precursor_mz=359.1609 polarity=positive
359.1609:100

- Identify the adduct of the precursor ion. [M+H]+
- Which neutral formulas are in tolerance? C18H28FO2PS (+1.3 ppm), C20H18N6O (-1.6 ppm), C14H23ClN6O3 (+4.5 ppm); 36 CHNOPSFCl formulas within 5 ppm
- Suggest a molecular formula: C20H18N6O
- Which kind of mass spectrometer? Orbitrap ID-X
- Collision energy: NCE 20%
